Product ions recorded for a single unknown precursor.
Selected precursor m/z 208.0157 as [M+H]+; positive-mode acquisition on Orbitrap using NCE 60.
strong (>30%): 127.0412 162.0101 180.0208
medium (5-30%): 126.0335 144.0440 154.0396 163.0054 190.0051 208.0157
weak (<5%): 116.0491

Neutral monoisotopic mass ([M+H]+): 208.0157 - 1.0073 = 207.0084 Da
Candidate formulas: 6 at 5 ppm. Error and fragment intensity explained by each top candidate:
C9H6NO3P -0.5 ppm, 92%
C10H6ClNO2 -1.4 ppm, 92%
C5H7Cl2N5 +2.8 ppm, 0%
C5H3F2N3O4 -3.6 ppm, 27%
Fragment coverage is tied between C10H6ClNO2 and C9H6NO3P; the assignment is C10H6ClNO2 (-1.4 ppm, RDBE 8).
Going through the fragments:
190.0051 C10H5ClNO+, loss of water (H2O)
180.0208 C9H7ClNO+, loss of carbon monoxide (CO)
162.0101 C9H5ClN+, loss of formic acid (or H2O + CO) (CH2O2)
144.0440 C9H6NO+, loss of CHClO
127.0412 C9H5N+, loss of CH2ClO2
126.0335 C9H4N+, loss of CH3ClO2
Suggested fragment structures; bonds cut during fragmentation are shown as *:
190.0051 *C(=O)c1cc(Cl)cc2cccnc12
162.0101 *c1cc(Cl)cc2cccnc12
127.0412 *c1cc(*)c2ncccc2c1
126.0335 *c1cc(*)c2ncccc2c1
The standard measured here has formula C10H6ClNO2 and structure O=C(O)c1cc(Cl)cc2cccnc12.
